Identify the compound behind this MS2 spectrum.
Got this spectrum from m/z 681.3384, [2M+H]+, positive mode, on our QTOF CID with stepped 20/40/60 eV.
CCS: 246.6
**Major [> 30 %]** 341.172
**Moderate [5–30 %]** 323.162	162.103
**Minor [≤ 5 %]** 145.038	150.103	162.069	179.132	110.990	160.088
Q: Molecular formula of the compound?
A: C17H20N6O2
Q: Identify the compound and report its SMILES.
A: Cn1cnnc1C1CC(O)C(CNC(=O)c2cn3ccccc3n2)C1
